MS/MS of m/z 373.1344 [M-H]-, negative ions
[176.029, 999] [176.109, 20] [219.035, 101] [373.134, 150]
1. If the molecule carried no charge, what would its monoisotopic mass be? 374.1413
2. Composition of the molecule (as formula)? C18H22N4O3S
3. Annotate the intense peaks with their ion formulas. 219.035 C9H7N4OS-, 176.029 C8H6N3S-
4. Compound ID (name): methyl 2-(1-{[(3-phenyl-1,2,4-thiadiazol-5-yl)carbamoyl]amino}cyclohexyl)acetate
5. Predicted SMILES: C1CCC(CC(=O)OC)(NC(=O)Nc2nc(-c3ccccc3)ns2)CC1
6. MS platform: Bruker timsTOF Pro 2
7. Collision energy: 20 eV
8. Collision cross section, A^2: 195.8
